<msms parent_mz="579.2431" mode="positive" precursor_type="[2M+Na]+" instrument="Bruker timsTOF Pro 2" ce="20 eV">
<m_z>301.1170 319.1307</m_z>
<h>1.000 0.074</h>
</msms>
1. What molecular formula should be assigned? C14H18N2O4
2. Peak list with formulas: 301.1170 C14H18N2NaO4+
